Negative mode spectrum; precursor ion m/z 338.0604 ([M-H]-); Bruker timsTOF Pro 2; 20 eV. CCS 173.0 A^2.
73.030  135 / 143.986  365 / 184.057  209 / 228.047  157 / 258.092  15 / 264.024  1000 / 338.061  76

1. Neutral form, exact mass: 339.0674
2. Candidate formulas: C17H13N3O3S (-0.3 ppm), C16H15ClFNO4 (+0.9 ppm), C9H21Cl2FN3O3P (-1.4 ppm), C25H9NO (-2.2 ppm), C13H15ClN5O2P (+7.3 ppm); 94 CHNOPSFCl formulas within 10 ppm
3. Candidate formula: C16H15ClFNO4
4. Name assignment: methyl 3-[(2-chlorofuran-3-yl)formamido]-3-(4-fluorophenyl)butanoate
5. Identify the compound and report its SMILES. COC(=O)CC(C)(NC(=O)c1ccoc1Cl)c1ccc(F)cc1
